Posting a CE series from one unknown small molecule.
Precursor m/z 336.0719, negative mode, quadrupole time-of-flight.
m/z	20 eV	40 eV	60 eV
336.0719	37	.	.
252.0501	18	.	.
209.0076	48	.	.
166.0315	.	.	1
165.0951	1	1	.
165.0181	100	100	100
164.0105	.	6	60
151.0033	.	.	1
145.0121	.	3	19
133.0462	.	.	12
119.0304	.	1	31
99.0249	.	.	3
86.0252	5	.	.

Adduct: [M-H]-
Fragments: 252.0501 C12H11FNO2S-, 165.0181 C9H6FS-, 164.0105 C9H5FS-, 145.0121 C9H5S-
Formula: C16H16FNO4S
Smiles: Cc1c(C(=O)N2CCOC(CC(=O)O)C2)sc2ccc(F)cc12
